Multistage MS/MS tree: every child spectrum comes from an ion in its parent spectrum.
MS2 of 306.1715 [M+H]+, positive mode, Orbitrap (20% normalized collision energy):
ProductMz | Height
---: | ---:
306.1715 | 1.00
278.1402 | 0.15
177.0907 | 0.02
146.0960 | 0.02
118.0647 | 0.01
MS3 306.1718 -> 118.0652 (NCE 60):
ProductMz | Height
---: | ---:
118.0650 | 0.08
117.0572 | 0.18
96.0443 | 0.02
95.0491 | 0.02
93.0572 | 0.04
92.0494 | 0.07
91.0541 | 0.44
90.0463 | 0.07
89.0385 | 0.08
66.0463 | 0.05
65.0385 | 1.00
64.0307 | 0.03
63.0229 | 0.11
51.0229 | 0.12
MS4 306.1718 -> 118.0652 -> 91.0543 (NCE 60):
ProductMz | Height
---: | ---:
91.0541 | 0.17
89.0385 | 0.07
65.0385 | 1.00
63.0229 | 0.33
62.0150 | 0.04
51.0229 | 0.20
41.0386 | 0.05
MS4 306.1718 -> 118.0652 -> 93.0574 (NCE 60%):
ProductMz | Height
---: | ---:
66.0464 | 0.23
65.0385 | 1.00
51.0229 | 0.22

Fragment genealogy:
C18H20N5+ -(C10H12N4)-> C8H8N+ -(CHN)-> C7H7+
C18H20N5+ -(C10H12N4)-> C8H8N+ -(C2H)-> C6H7N+
{"formula": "C18H19N5", "smiles": "c1cc(NCc2ccc(C3CCC3)nc2)cc(-c2ncn[nH]2)c1"}
